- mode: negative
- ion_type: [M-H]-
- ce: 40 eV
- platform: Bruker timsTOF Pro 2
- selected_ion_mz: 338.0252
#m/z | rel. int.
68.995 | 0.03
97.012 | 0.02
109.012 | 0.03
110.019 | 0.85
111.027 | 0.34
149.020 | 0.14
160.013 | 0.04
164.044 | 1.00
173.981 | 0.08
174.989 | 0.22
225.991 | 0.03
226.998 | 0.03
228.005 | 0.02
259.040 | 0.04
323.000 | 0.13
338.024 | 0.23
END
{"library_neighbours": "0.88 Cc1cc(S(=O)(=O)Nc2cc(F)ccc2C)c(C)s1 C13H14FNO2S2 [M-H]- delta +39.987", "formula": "C11H12F3N3O2S2", "groups": "sulfonamide; thiophene; pyrazole; trifluoromethyl", "smiles": "Cc1cc(S(=O)(=O)Nc2cn(C)nc2C(F)(F)F)c(C)s1", "name": "2,5-dimethyl-N-[1-methyl-3-(trifluoromethyl)-1H-pyrazol-4-yl]thiophene-3-sulfonamide"}
